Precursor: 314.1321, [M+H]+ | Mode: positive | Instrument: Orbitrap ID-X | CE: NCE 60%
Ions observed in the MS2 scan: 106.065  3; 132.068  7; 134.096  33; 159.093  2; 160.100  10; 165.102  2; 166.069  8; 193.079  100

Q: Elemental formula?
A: C17H19N3OS
Q: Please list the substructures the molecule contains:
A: amide, thioether, benzene ring, pyrimidine
Q: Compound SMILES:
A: Cc1nc(SCC(=O)Nc2ccccc2)nc2c1CCCC2
Q: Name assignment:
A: 2-[(4-methyl-5,6,7,8-tetrahydroquinazolin-2-yl)sulfanyl]-N-phenylacetamide
